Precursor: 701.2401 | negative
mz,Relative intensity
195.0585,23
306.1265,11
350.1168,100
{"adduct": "[2M-H]-", "neutral_mass": "351.1237", "formula": "C18H22ClNO4", "fragments": "350.1168 C18H21ClNO4-, 306.1265 C17H21ClNO2-, 195.0585 C11H12ClO-", "smiles": "C1CC(C(=O)N2CCCC(C(=O)O)C2)(c2ccc(Cl)cc2)CCO1", "name": "1-[4-(4-chlorophenyl)oxane-4-carbonyl]piperidine-3-carboxylic acid", "instrument": "Bruker timsTOF Pro 2", "collision_energy": "stepped 20/40/60 eV", "ccs": "254.9"}
